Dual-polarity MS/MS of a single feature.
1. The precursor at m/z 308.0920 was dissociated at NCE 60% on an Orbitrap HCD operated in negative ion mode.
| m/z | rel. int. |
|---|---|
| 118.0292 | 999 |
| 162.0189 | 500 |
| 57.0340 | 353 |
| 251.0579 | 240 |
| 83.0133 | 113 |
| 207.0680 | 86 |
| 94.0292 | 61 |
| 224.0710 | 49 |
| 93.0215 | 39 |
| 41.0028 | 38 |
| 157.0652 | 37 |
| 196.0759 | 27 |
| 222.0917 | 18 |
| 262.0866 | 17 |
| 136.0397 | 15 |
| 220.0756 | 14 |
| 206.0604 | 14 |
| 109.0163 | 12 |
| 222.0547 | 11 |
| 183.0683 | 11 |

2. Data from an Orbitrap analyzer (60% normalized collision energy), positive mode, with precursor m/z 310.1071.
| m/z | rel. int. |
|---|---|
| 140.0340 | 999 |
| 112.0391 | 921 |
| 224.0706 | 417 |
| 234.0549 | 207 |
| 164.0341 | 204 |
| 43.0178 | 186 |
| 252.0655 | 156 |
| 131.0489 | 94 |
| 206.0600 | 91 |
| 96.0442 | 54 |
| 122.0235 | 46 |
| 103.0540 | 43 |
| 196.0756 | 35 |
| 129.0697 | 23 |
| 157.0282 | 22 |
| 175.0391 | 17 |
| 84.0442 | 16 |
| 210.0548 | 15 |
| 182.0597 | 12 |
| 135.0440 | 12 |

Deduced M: 309.0993 from 308.0920 as [M-H]-, 309.0998 from 310.1071 as [M+H]+.
What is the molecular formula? C18H15NO4. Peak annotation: from the [M-H]- precursor, 251.0579 C15H9NO3-, 224.0710 C14H10NO2-, 162.0189 C8H4NO3-, 118.0292 C7H4NO-, 57.0340 C3H5O-. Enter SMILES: CC(=O)CC(c1ccccc1)c1c(O)c2ncccc2oc1=O.
